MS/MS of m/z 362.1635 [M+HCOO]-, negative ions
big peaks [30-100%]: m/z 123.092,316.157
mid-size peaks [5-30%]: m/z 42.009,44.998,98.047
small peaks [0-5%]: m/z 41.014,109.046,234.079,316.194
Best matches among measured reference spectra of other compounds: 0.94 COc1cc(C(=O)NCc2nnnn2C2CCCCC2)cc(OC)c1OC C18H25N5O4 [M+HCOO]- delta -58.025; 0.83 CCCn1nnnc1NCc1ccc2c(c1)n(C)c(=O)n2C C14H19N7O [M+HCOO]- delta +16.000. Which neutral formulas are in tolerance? C16H20FN5O (+0.3 ppm), C8H22ClF2N9 (-0.6 ppm), C18H24ClN3 (-1.8 ppm), C15H24FNO5 (+4.6 ppm); 12 CHNOPSFCl formulas within 5 ppm. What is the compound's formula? C16H20FN5O. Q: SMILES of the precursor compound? O=C(Cc1ccc(F)cc1)NCc1nnnn1C1CCCCC1. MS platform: Orbitrap ID-X. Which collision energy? merged NCE 15/20/60.
